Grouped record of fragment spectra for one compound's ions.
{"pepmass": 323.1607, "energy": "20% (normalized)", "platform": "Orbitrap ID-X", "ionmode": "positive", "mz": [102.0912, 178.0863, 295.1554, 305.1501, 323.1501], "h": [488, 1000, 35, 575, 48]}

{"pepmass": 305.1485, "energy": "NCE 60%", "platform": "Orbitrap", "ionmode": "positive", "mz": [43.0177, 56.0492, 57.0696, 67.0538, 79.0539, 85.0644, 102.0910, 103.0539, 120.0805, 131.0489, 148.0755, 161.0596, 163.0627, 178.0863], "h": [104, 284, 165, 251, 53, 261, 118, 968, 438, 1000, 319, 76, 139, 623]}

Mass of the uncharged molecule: 322.1534 from 323.1607 as [M+H]+, 322.1518 from 305.1485 as [M+H-H2O]+.
{"formula": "C16H22N2O5", "fragments": "from the [M+H-H2O]+ precursor, 178.0863 C10H12NO2+, 148.0755 C9H10NO+, 131.0489 C9H7O+, 120.0805 C8H10N+, 103.0539 C8H7+", "smiles": "c1cc(C(C)(O)CNC(=O)NC2CCOCC2)cc2c1OCO2"}
